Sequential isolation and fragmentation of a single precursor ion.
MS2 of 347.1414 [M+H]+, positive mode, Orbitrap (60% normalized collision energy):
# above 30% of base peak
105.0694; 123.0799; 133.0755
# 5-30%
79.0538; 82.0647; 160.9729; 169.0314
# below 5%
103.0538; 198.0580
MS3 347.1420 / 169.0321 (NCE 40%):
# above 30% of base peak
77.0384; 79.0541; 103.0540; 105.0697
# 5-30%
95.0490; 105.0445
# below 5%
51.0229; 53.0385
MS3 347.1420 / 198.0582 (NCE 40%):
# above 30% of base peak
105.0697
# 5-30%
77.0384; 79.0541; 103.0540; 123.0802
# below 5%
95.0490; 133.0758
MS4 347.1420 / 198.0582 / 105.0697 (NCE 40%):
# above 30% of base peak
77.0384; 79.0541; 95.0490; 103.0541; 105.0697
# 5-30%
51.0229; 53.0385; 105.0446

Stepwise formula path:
C18H23N2O3S+, minus C10H14N2O gives C8H9O2S+
C18H23N2O3S+, minus C9H11NO gives C9H12NO2S+, minus CH3NO2S gives C8H9+
Question: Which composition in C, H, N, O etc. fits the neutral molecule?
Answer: C18H22N2O3S
Question: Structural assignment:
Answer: Cc1ccc(S(=O)(=O)N2CCCC(Oc3ccncc3)C2)c(C)c1
